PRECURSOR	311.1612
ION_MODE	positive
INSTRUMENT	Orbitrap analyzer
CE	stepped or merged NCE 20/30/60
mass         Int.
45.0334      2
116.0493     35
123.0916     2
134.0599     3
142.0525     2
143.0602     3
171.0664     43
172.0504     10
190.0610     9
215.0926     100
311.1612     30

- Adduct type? [M+H]+
- what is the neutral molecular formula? C16H18N6O
- Functional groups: amide; pyridine; pyrazole
- Structure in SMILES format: c1ccnc(-c2cc(C(=O)NCCn3nc(C)cc3C)[nH]n2)c1
